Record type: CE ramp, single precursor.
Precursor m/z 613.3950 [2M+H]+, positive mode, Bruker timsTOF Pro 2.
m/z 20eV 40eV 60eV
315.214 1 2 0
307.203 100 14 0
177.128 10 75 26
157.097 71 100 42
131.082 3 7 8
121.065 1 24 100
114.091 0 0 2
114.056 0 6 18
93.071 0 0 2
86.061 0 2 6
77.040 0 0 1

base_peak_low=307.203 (C17H27N2O3+); base_peak_high=121.065 (C8H9O+)
fragments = 307.203 C17H27N2O3+, 177.128 C12H17O+, 157.097 C7H13N2O2+, 121.065 C8H9O+, 114.056 C5H8NO2+
formula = C17H26N2O3
smiles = CC(C)COc1ccc(C(C)NC(=O)N2CCCCO2)cc1
